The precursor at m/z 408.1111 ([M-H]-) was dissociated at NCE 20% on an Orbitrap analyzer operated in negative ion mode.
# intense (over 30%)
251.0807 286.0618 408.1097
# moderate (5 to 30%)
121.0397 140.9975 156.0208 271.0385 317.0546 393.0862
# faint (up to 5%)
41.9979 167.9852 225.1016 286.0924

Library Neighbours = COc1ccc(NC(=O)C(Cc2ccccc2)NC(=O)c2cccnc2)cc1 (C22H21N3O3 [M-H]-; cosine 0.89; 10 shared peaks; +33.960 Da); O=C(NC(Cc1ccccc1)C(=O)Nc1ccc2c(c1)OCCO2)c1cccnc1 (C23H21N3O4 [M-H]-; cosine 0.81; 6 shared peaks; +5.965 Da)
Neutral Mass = 409.1193
Formula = C22H20ClN3O3
Fragments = 393.0862 C21H16ClN3O3-, 317.0546 C15H12ClN3O3-, 251.0807 C15H11N2O2-, 121.0397 C6H5N2O-
Neutral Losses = CH3 (a methyl radical) to 393.0862
Groups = amide, methoxy, benzene ring, pyridine, aryl chloride
Smiles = COc1ccc(NC(=O)C(Cc2ccccc2)NC(=O)c2cccnc2)cc1Cl
